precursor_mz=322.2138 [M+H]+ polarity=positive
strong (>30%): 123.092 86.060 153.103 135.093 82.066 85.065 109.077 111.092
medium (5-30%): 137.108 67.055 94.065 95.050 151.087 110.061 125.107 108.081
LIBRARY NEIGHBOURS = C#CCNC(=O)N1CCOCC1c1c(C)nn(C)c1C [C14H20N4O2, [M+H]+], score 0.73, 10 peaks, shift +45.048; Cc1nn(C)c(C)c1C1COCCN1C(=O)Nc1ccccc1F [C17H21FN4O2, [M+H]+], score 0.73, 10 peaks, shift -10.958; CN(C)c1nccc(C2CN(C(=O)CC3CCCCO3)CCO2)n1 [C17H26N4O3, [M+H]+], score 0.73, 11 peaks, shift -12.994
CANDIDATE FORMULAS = C16H32ClNO3 (-1.7 ppm), C15H24FN7 (-3.7 ppm), C17H27N3O3 (+4.0 ppm), C10H24FN9O2 (+8.8 ppm); 16 CHNOPSFCl formulas within 10 ppm
FORMULA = C17H27N3O3
FRAGMENTS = 153.103 C8H13N2O+; 123.092 C7H11N2+; 86.060 C4H8NO+
GROUPS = amide, methoxy, morpholine, pyrazole
NAME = 2-(1-methoxycyclobutyl)-1-[3-(1,3,5-trimethyl-1H-pyrazol-4-yl)morpholin-4-yl]ethan-1-one
SMILES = C(=O)(CC1(OC)CCC1)N1CCOCC1c1c(C)nn(C)c1C
INSTRUMENT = Bruker timsTOF Pro 2
COLLISION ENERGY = 60 eV
CCS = 176.4
